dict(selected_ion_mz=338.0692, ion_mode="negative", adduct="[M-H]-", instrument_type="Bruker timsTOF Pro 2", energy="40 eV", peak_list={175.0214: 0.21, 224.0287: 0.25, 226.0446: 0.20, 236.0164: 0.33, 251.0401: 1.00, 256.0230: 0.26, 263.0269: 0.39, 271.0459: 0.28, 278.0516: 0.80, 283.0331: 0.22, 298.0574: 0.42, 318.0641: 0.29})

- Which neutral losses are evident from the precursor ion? FH (hydrogen fluoride) to 318.0641
- Which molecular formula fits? C14H12F3N5S
- Deduced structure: CCc1cc2c(NCc3ncc(C(F)(F)F)cn3)ncnc2s1
